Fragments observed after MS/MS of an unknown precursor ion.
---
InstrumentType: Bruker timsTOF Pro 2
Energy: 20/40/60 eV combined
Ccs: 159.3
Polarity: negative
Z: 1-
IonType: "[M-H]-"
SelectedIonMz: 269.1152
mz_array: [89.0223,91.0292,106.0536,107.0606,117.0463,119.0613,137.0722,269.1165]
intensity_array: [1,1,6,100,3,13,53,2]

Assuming [M-H]-, subtracting the adduct gives 269.1152 + 1.0073 = 270.1225 Da for the neutral.
Taking C13H14N6O from the 22 candidates at 10 ppm (-1.6 ppm error, RDBE 10).
Interpretation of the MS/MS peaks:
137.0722 C7H9N2O-, loss of C6H4N4
119.0613 C7H7N2-, loss of C6H6N4O
117.0463 C7H5N2-, loss of C6H8N4O
107.0606 C6H7N2-, loss of C7H6N4O
106.0536 C6H6N2-, loss of C7H7N4O
In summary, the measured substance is c1c[nH]c(C2OCCC2CNc2nccnc2C#N)n1, of composition C13H14N6O.
